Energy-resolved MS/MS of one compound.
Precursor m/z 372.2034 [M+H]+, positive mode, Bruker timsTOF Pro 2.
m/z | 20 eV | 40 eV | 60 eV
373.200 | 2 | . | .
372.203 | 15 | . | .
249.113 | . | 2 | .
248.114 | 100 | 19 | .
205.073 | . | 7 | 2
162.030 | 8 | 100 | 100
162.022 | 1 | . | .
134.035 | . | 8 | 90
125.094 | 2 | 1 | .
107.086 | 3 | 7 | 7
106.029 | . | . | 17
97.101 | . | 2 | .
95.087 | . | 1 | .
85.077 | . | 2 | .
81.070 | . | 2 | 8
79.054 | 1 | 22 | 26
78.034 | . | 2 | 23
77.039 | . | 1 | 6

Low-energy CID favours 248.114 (C11H14N5O2+), whereas high-energy CID favours 162.030 (C7H4N3O2+).
What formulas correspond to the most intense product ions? 248.114 C11H14N5O2+; 162.030 C7H4N3O2+; 134.035 C6H4N3O+; 106.029 C6H4NO+; 79.054 C6H7+; 78.034 C5H4N+
Write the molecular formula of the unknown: C19H25N5O3
Enter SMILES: O=C(CCC1CCCC1)N1CCN(C(=O)c2ccc3n[nH]c(=O)n3c2)CC1
